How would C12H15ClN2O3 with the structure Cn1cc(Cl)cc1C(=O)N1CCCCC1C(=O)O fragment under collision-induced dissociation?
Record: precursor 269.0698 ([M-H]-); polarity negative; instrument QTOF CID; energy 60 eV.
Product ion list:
m/z:78.036, ab:0.09 | m/z:83.050, ab:0.09 | m/z:99.996, ab:1.00 | m/z:108.046, ab:0.15 | m/z:110.061, ab:0.09 | m/z:114.012, ab:0.55 | m/z:139.990, ab:0.11 | m/z:154.006, ab:0.03
